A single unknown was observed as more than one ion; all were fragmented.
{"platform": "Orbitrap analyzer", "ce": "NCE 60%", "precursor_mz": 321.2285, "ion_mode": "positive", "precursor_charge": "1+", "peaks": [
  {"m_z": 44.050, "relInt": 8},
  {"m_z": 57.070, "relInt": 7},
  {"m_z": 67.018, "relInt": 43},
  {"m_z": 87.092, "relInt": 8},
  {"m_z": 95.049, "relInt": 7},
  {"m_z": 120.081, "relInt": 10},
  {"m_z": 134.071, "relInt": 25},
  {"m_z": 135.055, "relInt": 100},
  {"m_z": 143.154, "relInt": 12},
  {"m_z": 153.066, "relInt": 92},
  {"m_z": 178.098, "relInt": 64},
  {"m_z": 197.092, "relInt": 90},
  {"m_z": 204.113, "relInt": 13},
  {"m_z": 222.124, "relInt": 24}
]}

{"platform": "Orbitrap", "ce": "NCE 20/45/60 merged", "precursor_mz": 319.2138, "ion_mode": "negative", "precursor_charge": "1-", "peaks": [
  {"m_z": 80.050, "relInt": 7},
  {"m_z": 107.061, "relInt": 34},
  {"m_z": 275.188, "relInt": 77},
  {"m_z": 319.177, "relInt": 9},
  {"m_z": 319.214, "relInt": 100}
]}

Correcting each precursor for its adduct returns 320.2212 from 321.2285 as [M+H]+; 320.2211 from 319.2138 as [M-H]-.
{"formula": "C17H28N4O2", "fragments": "from the [M-H]- precursor, 275.188 C15H23N4O-, 107.061 C6H7N2-", "smiles": "CC(C)CN1CCN(C(=O)c2n[nH]c3c2CC(C)OC3C)CC1"}
